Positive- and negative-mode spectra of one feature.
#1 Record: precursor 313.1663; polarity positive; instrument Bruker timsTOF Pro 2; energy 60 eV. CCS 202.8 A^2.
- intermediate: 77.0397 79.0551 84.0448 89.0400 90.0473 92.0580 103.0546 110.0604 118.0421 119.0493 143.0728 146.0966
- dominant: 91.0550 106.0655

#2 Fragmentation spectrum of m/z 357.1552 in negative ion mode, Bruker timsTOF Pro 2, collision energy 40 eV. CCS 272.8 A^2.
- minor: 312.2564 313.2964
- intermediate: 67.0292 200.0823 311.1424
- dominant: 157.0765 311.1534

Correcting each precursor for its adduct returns 312.1590 from 313.1663 as [M+H]+, 312.1570 from 357.1552 as [M+HCOO]-.
- What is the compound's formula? C17H20N4O2
- Which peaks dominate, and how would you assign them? from the [M+H]+ precursor, 110.0604 C6H8NO+, 106.0655 C7H8N+, 91.0550 C7H7+, 90.0473 C7H6+, 89.0400 C7H5+
- Please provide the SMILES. N(C(=O)c1ccc(Cn2ccnc2)cc1)C1CCC(=O)NC1C
